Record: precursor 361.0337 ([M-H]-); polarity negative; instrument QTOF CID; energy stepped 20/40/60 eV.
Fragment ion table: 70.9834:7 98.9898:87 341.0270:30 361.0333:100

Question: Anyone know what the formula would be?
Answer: C16H12ClFN4OS
Question: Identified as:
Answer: N-(5-chloro-2-fluorophenyl)-4-[(4H-1,2,4-triazol-3-ylsulfanyl)methyl]benzamide
Question: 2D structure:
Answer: O=C(Nc1cc(Cl)ccc1F)c1ccc(CSc2nnc[nH]2)cc1
